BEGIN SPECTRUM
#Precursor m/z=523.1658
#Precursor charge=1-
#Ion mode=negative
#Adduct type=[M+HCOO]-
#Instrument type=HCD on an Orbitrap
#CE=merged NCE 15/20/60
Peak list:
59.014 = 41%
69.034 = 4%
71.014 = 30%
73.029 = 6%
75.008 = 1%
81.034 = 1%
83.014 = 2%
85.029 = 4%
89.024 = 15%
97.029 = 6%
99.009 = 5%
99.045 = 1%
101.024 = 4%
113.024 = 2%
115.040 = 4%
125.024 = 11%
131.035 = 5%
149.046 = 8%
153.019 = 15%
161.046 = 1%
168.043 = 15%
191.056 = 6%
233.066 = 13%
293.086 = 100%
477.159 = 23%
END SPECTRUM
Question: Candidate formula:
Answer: C20H30O13
Question: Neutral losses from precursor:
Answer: CH2O2 (formic acid from the adduct) to 477.159
Question: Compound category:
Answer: Organooxygen compounds / Carbohydrates and carbohydrate conjugates
Question: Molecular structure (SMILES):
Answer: O(C)c1cc(OC2OC(COC3OCC(O)(CO)C3O)C(O)C(O)C2O)cc(OC)c1OC
Question: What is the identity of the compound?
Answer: Kelampayoside A
Question: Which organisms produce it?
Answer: Nauclea orientalis, Betula maximowicziana and others
